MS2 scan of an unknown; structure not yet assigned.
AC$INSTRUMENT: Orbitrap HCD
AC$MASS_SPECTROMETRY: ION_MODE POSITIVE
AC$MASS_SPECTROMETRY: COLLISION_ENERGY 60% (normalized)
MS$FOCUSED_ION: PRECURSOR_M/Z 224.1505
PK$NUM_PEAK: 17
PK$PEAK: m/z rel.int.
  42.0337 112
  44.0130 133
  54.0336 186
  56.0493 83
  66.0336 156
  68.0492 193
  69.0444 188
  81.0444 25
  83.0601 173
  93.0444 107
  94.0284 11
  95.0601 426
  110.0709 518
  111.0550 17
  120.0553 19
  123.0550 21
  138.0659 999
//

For [M+H]+ the neutral molecule weighs 224.1505 - 1.0073 = 223.1432.
Formula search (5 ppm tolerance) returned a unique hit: C10H17N5O [-0.4 ppm; RDBE 5].
Fragment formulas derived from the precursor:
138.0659 C6H8N3O+, loss of C4H10N2
110.0709 C5H8N3+, loss of C5H10N2O
95.0601 C5H7N2+, loss of C5H11N3O
69.0444 C3H5N2+, loss of C7H13N3O
68.0492 C4H6N+, loss of C6H12N4O
What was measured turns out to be C(N)(=O)c1nn(C)cc1CN1CCC(N)C1, i.e. C10H17N5O.
